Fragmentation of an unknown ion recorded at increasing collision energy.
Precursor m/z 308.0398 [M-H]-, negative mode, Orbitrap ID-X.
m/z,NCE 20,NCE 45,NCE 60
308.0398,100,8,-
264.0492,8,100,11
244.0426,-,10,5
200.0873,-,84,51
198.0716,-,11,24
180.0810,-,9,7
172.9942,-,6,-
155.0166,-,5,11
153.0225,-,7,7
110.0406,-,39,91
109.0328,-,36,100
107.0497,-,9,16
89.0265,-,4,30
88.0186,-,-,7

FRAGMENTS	264.0492 C13H11FNO2S-, 155.0166 C7H7O2S-, 110.0406 C6H5FN-, 89.0265 C6H3N-
FORMULA	C14H12FNO4S
SMILES	Cc1cccc(S(=O)(=O)Nc2ccc(C(=O)O)c(F)c2)c1
